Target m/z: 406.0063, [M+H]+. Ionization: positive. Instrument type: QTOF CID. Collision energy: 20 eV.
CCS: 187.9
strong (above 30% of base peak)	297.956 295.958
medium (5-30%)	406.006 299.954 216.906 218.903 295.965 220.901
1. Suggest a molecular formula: C16H13BrClN5O
2. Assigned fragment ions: 295.958 C11H8BrClN3+, 216.906 C7H3BrClO+
3. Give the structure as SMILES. N(C(=O)c1ccc(Br)c(Cl)c1)c1cc(C)nn1-c1ccc(C)nn1
